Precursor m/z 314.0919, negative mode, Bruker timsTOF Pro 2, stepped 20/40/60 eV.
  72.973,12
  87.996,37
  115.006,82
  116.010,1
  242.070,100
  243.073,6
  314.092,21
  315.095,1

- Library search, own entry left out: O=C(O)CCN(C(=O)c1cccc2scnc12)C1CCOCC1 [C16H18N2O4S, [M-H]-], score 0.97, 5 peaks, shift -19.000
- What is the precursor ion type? [M-H]-
- Which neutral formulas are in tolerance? C9H19FN3O6P (-1.2 ppm), C13H18ClN3O4 (+1.9 ppm), C14H14ClN7 (-2.4 ppm), C16H17ClF3N (-3.1 ppm), C16H14FN3O3 (-8.7 ppm); 49 CHNOPSFCl formulas within 10 ppm
- Formula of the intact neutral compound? C13H18ClN3O4
- Degrees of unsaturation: 6
- Structure, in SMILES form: Cn1ncc(Cl)c1C(=O)N(CCC(=O)O)CC1CCCO1
